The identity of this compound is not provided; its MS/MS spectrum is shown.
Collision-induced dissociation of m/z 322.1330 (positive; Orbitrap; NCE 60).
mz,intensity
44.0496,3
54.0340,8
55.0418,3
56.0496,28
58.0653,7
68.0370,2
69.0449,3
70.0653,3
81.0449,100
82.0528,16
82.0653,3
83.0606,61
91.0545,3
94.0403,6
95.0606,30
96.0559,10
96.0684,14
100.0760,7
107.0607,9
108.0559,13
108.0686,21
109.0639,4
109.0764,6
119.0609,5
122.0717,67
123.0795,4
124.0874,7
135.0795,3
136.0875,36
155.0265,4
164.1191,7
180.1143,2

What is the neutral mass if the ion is [M+H]+? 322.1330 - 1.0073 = 321.1257 Da.
22 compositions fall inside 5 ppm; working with C16H20ClN3O2 (+4.1 ppm; RDBE 8).
Product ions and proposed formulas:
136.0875 C7H10N3+, loss of C9H11ClO2
122.0717 C6H8N3+, loss of C10H13ClO2
108.0686 C6H8N2+, loss of C10H13ClNO2
95.0606 C5H7N2+, loss of C11H14ClNO2
83.0606 C4H7N2+, loss of C12H14ClNO2
81.0449 C4H5N2+, loss of C12H16ClNO2
56.0496 C3H6N+, loss of C13H15ClN2O2
Proposed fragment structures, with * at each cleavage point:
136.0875 *CN1CCn2cncc2C1
122.0717 *N1CCn2cncc2C1
108.0686 *CCn1cncc1C*
Candidate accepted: Cc1ccc(Cl)c(OCC(O)CN2CCn3cncc3C2)c1, C16H20ClN3O2.
